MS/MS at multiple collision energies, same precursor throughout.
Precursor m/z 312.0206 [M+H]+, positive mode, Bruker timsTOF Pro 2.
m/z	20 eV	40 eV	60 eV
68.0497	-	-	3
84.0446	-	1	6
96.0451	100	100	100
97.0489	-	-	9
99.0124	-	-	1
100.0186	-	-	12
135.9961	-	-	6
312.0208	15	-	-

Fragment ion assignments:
100.0186 C7H2N+; 96.0451 C5H6NO+
Which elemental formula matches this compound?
C12H10ClN3O3S
What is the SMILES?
Cc1cnc(CNS(=O)(=O)c2ccc(C#N)cc2Cl)o1
